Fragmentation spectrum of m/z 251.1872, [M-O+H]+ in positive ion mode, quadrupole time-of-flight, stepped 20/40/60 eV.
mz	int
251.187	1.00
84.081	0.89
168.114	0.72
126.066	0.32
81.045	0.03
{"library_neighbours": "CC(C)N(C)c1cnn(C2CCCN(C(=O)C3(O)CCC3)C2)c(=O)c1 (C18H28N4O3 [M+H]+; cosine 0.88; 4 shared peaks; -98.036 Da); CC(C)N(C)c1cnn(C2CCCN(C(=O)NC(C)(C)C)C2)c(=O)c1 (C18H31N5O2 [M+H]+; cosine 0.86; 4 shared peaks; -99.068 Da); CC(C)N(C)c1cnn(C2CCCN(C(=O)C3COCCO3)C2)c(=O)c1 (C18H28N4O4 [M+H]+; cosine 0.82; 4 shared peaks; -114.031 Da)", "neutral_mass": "266.1743", "formula": "C13H22N4O2", "precursor_ion": "C13H23N4O+", "smiles": "c1(C)cc(C(=O)N2CCCN(C(C)CO)CC2)[nH]n1", "name": "2-[4-(3-methyl-1H-pyrazole-5-carbonyl)-1,4-diazepan-1-yl]propan-1-ol"}
